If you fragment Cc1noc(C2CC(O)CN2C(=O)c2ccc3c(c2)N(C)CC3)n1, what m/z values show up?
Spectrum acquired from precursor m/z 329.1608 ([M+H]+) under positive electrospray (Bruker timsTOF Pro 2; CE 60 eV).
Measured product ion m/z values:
91.0555	5
117.0578	21
118.0670	3
131.0740	34
132.0818	100
160.0762	4
CCS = 197.9
